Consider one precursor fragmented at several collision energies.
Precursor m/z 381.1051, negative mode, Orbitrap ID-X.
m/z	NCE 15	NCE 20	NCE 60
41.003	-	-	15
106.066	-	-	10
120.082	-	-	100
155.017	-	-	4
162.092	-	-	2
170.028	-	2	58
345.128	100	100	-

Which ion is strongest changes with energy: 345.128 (C18H21N2O3S-) at the low end, 120.082 (C8H10N-) at the high end.
1. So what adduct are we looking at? [M+Cl]-
2. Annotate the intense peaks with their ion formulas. 345.128 C18H21N2O3S-; 170.028 C7H8NO2S-; 120.082 C8H10N-; 106.066 C7H8N-; 41.003 C2HO-
3. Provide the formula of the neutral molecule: C18H22N2O3S
4. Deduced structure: Cc1ccc(S(=O)(=O)NCCC(=O)Nc2c(C)cccc2C)cc1
